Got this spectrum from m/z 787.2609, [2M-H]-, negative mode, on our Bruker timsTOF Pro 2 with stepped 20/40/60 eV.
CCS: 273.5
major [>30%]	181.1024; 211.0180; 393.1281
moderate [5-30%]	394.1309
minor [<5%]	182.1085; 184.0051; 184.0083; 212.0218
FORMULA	C22H22N2O3S
GROUPS	amide; sulfonamide; benzene ring
SMILES	c1cc(S(=O)(=O)NCC(C)(c2ccccc2)c2ccccc2)ccc1C(N)=O
NAME	4-[(2,2-diphenylpropyl)sulfamoyl]benzamide
